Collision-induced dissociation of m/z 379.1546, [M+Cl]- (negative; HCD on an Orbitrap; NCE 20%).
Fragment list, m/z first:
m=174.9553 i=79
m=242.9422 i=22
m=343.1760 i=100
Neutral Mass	344.1848
Candidate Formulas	C18H24N4O3 (+1.0 ppm), C12H30Cl2N6O (-1.8 ppm), C13H25ClN8O (+3.5 ppm); 22 CHNOPSFCl formulas within 5 ppm
Formula	C18H24N4O3
Precursor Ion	C18H24ClN4O3-
Fragments	343.1760 C18H23N4O3-
Smiles	CCc1noc2nc(C)n(CC(=O)NCCC3=CCCCC3)c(=O)c12
